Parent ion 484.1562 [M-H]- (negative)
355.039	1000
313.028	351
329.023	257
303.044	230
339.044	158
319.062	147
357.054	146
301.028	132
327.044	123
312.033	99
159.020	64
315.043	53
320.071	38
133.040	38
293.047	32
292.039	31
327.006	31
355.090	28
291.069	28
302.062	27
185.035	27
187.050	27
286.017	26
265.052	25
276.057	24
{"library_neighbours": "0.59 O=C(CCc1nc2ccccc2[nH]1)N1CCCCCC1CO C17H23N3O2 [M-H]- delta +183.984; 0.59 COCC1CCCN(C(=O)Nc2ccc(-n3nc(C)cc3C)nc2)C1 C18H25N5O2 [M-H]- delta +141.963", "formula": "C24H25ClFN5O3", "fragments": "303.044 C17H8ClN4-, 301.028 C17H6ClN4-", "class": "Organoheterocyclic compounds > Diazanaphthalenes > Benzodiazines", "groups": "amide; tertiary amine; aniline nitrogen; benzene ring; morpholine; pyrimidine; aryl fluoride", "smiles": "C=CC(=O)Nc1cc2c(Nc3ccc(F)c(Cl)c3)ncnc2cc1OCCCN1CCOCC1", "name": "Canertinib", "instrument": "Orbitrap ID-X", "collision_energy": "60% (normalized)"}
